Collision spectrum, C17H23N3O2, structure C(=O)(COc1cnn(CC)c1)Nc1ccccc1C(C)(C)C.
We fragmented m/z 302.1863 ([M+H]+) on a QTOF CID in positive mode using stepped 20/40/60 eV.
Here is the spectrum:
  m/z 91.0550 (I=4)
  m/z 106.0658 (I=20) (C7H8N+)
  m/z 113.0716 (I=13) (C5H9N2O+)
  m/z 125.0715 (I=11) (C6H9N2O+)
  m/z 132.0814 (I=4) (C9H10N+)
  m/z 134.0607 (I=8) (C8H8NO+)
  m/z 134.0970 (I=10) (C9H12N+)
  m/z 153.0666 (I=4) (C7H9N2O2+)
  m/z 158.0969 (I=9) (C11H12N+)
  m/z 176.1076 (I=15) (C11H14NO+)
  m/z 246.1242 (I=12) (C13H16N3O2+)
  m/z 302.1874 (I=100) (C17H24N3O2+)
Collision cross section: 181.3
